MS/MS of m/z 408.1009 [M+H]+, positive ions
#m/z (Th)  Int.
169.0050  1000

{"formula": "C20H19ClFNO5", "fragments": "169.0050 C8H6ClO2+", "smiles": "COC(=O)C1CC(Oc2ccccc2F)CN1C(=O)c1cc(Cl)ccc1OC", "instrument": "Orbitrap ID-X", "collision_energy": "30% (normalized)"}
